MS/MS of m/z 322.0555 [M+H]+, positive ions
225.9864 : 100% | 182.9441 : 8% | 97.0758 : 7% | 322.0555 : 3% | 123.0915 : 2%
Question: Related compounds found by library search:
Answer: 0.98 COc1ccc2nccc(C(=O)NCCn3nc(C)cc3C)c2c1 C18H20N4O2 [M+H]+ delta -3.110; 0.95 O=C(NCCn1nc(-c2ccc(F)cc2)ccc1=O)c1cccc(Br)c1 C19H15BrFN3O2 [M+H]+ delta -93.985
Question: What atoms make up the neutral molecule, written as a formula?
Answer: C14H16BrN3O
Question: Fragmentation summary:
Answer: 225.9864 C9H9BrNO+, 182.9441 C7H4BrO+, 97.0758 C5H9N2+
Question: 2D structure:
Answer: Cc1cc(C)n(CCNC(=O)c2cccc(Br)c2)n1
Question: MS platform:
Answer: Orbitrap ID-X
Question: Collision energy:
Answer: NCE 30
